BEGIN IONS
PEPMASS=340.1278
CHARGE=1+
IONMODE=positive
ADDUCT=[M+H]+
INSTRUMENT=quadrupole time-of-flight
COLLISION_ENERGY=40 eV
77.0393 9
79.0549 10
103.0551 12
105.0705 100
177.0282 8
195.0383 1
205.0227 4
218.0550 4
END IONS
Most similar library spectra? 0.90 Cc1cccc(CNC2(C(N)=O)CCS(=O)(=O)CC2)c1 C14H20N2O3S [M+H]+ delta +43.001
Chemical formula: C16H16F3N3O2
Fragment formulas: 218.0550 C8H7F3N3O+; 205.0227 C7H4F3N2O2+; 177.0282 C6H4F3N2O+
Annotated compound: N-methyl-N-(2-phenylethyl)-6-(2,2,2-trifluoroethoxy)pyridazine-3-carboxamide
Any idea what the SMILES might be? CN(CCc1ccccc1)C(=O)c1ccc(OCC(F)(F)F)nn1
